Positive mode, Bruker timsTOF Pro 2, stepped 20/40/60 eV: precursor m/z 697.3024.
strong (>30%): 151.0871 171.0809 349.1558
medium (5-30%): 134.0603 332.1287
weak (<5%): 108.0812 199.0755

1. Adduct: [2M+H]+
2. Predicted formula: C21H20N2O3
3. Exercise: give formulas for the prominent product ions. 349.1558 C21H21N2O3+; 171.0809 C12H11O+; 151.0871 C8H11N2O+
4. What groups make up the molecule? amide; methoxy; benzene ring
5. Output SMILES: COc1ccc2cccc(CC(=O)Nc3ccc(C(N)=O)c(C)c3)c2c1
